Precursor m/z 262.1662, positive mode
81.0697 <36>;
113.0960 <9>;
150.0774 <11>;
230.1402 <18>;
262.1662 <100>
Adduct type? [M+H]+
MONOISOTOPIC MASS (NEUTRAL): 261.1590
Proposed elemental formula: C13H19N5O
Identify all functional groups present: methoxy; pyrazole; pyrimidine
Structure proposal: COC1CC(Nc2ncnc3c2cnn3C)C1(C)C
Which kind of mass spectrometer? Orbitrap ID-X
Collision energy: 20% (normalized)
